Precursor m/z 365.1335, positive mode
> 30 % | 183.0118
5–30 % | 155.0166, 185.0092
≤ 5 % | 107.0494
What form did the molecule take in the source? [M+H]+. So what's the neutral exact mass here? 364.1257. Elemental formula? C18H21FN2O3S. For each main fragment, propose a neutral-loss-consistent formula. 183.0118 C8H7O3S+, 155.0166 C7H7O2S+. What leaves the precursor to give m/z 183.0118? C10H15FN2. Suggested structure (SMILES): CN(C)C(CNC(=O)c1cccc(S(C)(=O)=O)c1)c1cccc(F)c1. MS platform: Bruker timsTOF Pro 2. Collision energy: 40 eV. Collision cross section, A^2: 192.7.
